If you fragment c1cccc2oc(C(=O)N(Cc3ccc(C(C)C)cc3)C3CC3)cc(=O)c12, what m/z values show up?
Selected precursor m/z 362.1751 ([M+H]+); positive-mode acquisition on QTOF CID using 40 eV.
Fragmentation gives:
• 91.055 | 14 <C7H7+>
• 105.070 | 56 <C8H9+>
• 130.066 | 20
• 132.082 | 39
• 133.102 | 100 <C10H13+>
• 147.045 | 48 <C9H7O2+>
• 160.052 | 12
• 188.144 | 10 <C13H18N+>
CCS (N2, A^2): 189.3
